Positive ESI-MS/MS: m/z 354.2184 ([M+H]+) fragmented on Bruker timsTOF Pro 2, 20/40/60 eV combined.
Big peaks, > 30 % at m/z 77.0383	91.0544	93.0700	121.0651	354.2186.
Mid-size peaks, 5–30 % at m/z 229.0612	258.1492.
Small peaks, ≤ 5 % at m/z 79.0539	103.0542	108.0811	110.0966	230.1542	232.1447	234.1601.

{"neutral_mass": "353.2103", "precursor_ion": "C21H28N3O2+", "fragments": "121.0651 C8H9O+, 93.0700 C7H9+, 91.0544 C7H7+, 79.0539 C6H7+, 77.0383 C6H5+", "diagnostic_ions": "91.0544 = benzyl/tropylium; 77.0383 = phenyl", "formula": "C21H27N3O2", "rdbe": "10", "groups": "alcohol, tertiary amine, benzene ring, pyrrolidine", "smiles": "OCc1ccc(CN2CC3CCCC3(c3nc(CC4CC4)no3)C2)cc1"}
